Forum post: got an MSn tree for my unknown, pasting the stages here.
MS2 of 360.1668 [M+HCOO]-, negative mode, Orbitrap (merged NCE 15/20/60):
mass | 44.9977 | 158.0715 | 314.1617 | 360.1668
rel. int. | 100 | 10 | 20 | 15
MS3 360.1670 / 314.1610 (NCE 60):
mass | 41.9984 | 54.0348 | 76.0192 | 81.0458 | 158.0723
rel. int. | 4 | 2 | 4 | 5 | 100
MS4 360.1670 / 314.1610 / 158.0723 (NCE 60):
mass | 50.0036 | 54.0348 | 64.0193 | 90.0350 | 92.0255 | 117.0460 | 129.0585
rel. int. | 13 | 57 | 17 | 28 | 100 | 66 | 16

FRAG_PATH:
C17H22N5O4-, minus CH2O2 gives C16H20N5O2-, minus C7H12N2O2 gives C9H8N3-
Formula	C16H21N5O2
Smiles	Cn1nccc1-c1ccc(CNC(=O)NC2CCOCC2)cn1
